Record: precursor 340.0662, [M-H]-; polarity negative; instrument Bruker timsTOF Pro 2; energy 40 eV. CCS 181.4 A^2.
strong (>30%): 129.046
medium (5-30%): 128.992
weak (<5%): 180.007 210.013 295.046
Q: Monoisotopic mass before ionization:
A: 341.0731
Q: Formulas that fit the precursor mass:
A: C18H13ClFN3O (+1.1 ppm), C11H21ClN3O3PS (+1.5 ppm), C12H17F2NO6S (-2.9 ppm), C15H11N5O5 (-7.5 ppm), C9H14F3N7S2 (+9.0 ppm); 87 CHNOPSFCl formulas within 10 ppm
Q: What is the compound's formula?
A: C18H13ClFN3O
Q: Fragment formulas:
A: 210.013 C10H6ClFNO-, 129.046 C8H5N2-, 128.992 C6H3ClF-
Q: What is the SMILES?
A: O=C(NC1CC1c1ccc(Cl)c(F)c1)c1ccnc2ccncc12
